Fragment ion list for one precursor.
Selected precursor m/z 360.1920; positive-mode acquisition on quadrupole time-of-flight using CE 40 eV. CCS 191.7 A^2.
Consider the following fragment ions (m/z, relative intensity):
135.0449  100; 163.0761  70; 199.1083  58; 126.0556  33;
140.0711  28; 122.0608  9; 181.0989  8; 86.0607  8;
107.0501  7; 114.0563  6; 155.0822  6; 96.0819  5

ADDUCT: [M+H]+
FORMULA: C19H25N3O4
NAME: 1-[1-(4-ethoxy-3-methylbenzoyl)azetidin-3-yl]-N-methyl-5-oxopyrrolidine-3-carboxamide
SMILES: CCOc1ccc(C(=O)N2CC(N3CC(C(=O)NC)CC3=O)C2)cc1C
